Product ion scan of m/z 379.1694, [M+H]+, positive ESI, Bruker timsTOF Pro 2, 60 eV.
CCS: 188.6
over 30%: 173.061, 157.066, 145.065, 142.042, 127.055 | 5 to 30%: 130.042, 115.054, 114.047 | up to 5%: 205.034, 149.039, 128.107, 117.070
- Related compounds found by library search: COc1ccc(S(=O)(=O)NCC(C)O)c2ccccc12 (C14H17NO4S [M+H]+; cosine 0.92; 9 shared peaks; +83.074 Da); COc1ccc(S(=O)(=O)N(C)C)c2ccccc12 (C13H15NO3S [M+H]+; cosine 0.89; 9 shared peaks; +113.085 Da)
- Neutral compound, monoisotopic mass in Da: 378.1613
- Candidate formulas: C19H26N2O4S (+2.1 ppm), C17H28F2N2OS2 (+2.7 ppm), C15H19F5N6 (+7.9 ppm); 94 CHNOPSFCl formulas within 10 ppm
- Predicted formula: C19H26N2O4S
- Assign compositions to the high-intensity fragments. 157.066 C11H9O+, 145.065 C10H9O+, 142.042 C10H6O+, 127.055 C10H7+, 114.047 C9H6+
- Which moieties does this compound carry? methoxy, tertiary amine, sulfonamide, benzene ring, morpholine
- What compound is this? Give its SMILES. COc1ccc(S(=O)(=O)NCCN2CCOCC2(C)C)c2ccccc12
